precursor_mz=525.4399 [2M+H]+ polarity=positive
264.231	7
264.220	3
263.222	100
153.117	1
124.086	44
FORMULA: C15H26N4
PRECURSOR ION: C30H53N8+
GROUPS: secondary amine
SMILES: CC1CC(C)(C)CC1NCCc1nnc2n1CCC2
INSTRUMENT: Bruker timsTOF Pro 2
COLLISION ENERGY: 40 eV
CCS: 237.3
